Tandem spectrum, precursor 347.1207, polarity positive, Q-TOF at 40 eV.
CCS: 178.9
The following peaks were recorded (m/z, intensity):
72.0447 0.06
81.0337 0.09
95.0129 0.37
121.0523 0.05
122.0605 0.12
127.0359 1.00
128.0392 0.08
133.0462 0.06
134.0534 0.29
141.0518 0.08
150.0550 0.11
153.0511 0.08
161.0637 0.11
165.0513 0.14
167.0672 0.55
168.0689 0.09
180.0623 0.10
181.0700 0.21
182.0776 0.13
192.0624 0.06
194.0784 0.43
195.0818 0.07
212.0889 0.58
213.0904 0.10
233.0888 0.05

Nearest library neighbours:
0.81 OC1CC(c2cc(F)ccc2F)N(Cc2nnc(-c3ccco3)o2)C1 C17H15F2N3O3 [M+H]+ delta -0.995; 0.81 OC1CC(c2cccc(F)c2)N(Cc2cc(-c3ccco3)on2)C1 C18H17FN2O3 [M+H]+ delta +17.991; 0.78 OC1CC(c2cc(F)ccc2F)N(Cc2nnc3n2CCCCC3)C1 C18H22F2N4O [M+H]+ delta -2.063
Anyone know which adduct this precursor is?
[M+H]+
Mass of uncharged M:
346.1129
Write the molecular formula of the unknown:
C18H16F2N2O3
Formula, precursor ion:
C18H17F2N2O3+
Key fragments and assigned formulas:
212.0889 C11H12F2NO+, 167.0672 C10H9F2+, 127.0359 C7H5F2+
Which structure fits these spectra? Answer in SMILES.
OC1CC(c2cc(F)ccc2F)N(Cc2cc(-c3ccco3)on2)C1
Name:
5-(2,5-difluorophenyl)-1-{[5-(furan-2-yl)-1,2-oxazol-3-yl]methyl}pyrrolidin-3-ol
